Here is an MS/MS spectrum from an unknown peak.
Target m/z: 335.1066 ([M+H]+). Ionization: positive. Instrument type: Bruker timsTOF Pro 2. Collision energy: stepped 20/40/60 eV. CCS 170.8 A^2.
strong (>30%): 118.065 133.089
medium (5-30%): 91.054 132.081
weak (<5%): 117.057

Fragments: 133.089 C9H11N+; 132.081 C9H10N+; 118.065 C8H8N+; 91.054 C7H7+
Formula: C16H18N2O4S
Smiles: COC(=O)c1cc(S(=O)(=O)N2c3ccccc3CC2C)cn1C
